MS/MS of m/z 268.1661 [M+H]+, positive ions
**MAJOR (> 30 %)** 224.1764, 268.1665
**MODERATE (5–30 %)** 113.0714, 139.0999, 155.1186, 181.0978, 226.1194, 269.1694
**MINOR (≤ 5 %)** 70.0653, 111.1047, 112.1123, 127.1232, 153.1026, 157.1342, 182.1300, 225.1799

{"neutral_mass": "267.1583", "formula": "C13H21N3O3", "fragments": "226.1194 C10H16N3O3+; 224.1764 C12H22N3O+; 181.0978 C9H13N2O2+; 155.1186 C8H15N2O+; 139.0999 C8H13NO+; 113.0714 C5H9N2O+; 112.1123 C7H14N+; 111.1047 C7H13N+", "rdbe": "5", "groups": "lactam", "smiles": "CCCc1nn(C2CCCN(C(C)C)C2=O)c(=O)o1", "instrument": "Bruker timsTOF Pro 2", "collision_energy": "20 eV", "ccs": "161.3"}
